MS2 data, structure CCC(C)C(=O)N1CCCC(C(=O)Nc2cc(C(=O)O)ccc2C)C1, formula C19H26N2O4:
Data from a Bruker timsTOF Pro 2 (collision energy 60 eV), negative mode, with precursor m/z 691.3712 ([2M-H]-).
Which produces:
217.1346 / 100 "C13H17N2O-"; 345.1817 / 68 "C19H25N2O4-"; 301.1917 / 29 "C18H25N2O2-"; 261.1245 / 9 "C14H17N2O3-"; 106.0662 / 5 "C7H8N-"; 126.0925 / 5 "C7H12NO-"; 188.1099 / 2 "C12H14NO-"
CCS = 263.3
